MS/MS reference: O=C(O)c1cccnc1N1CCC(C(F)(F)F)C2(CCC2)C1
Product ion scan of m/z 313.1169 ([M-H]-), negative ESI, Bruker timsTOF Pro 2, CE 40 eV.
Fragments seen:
#M/Z|I(rel)|ion
68.997|12|
93.045|20|C5H5N2-
116.052|14|
117.046|12|
119.061|73|
119.065|10|
131.059|19|C8H7N2-
152.089|70|
159.092|100|
159.097|18|C9H13F2-
180.069|54|
181.075|33|C12H9N2-
193.077|34|
201.085|20|
203.099|73|
207.095|11|
209.108|57|
209.113|11|
229.113|11|
250.125|8|C14H16F2N2-
